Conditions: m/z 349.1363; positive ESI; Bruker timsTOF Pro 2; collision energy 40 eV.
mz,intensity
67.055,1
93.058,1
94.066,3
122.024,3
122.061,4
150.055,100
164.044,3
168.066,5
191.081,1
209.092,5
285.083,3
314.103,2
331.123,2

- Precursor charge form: [M+H]+
- Neutral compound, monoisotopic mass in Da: 348.1285
- Formula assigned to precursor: C18H19F2N2O3+
- What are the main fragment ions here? 209.092 C10H13N2O3+, 150.055 C8H8NO2+, 122.024 C6H4NO2+
- Ion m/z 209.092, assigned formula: C10H13N2O3+
- To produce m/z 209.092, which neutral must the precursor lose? C8H6F2
- What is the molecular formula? C18H18F2N2O3
- IHD? 10
- Does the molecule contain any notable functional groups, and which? amide; alcohol; benzene ring; pyrrolidine; aryl fluoride
- Putative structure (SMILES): O=C(c1coc(C2CCC2)n1)N1CC(O)CC1c1cc(F)ccc1F
